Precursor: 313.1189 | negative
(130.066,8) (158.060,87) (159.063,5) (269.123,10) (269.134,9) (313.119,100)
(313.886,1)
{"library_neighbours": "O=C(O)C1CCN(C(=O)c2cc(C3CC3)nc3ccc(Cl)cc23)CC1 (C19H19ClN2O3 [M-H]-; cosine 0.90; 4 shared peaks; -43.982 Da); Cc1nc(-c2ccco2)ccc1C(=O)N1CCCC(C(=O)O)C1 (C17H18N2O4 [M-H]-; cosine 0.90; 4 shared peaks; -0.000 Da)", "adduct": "[M-H]-", "formula": "C17H18N2O4", "smiles": "O=C(O)C1(C)CCN(C(=O)c2ncoc2-c2ccc(C)cc2)C1", "instrument": "Bruker timsTOF Pro 2", "collision_energy": "20 eV", "ccs": "183.7"}
